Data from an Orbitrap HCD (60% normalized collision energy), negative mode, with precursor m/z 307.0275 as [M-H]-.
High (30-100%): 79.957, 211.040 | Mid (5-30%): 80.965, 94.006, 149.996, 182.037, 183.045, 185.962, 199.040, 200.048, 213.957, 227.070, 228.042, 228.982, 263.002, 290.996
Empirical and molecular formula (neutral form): C14H12O6S. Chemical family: Benzene and substituted derivatives / Benzophenones. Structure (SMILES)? COc1cc(O)c(C(=O)c2ccccc2)cc1S(=O)(=O)O. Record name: Sulisobenzone.
